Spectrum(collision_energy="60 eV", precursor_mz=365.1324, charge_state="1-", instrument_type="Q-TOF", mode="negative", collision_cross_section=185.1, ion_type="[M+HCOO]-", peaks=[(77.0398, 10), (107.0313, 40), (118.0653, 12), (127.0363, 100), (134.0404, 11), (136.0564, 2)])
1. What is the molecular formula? C17H18F2N2O2
2. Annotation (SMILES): O=C(NCCc1cc(F)ccc1F)NC(CO)c1ccccc1
